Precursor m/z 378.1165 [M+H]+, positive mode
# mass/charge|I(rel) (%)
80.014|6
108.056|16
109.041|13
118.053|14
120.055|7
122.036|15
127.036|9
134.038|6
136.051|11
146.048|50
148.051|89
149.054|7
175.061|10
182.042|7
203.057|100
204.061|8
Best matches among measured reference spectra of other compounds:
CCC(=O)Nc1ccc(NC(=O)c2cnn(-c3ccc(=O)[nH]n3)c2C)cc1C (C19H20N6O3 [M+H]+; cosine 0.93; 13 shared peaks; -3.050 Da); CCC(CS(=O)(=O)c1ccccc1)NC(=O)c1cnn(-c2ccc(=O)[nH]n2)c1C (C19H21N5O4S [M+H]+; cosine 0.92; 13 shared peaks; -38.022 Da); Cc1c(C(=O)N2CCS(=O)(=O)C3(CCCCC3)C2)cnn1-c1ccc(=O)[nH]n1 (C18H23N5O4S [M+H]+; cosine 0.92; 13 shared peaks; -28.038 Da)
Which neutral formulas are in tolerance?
C17H14F3N5O2 (-2.0 ppm), C13H26Cl2FN3O2S (-3.9 ppm), C10H19F3N5O5P (+4.3 ppm); 120 CHNOPSFCl formulas within 10 ppm
Write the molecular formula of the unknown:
C17H14F3N5O2
Main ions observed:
203.057 C9H7N4O2+, 175.061 C8H7N4O+, 134.038 C8H5FN+, 108.056 C5H6N3+
Structure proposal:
Cc1ccc(NC(=O)c2cnn(-c3ccc(=O)[nH]n3)c2C)cc1C(F)(F)F
Which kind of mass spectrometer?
Bruker timsTOF Pro 2
Which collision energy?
60 eV
CCS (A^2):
190.8
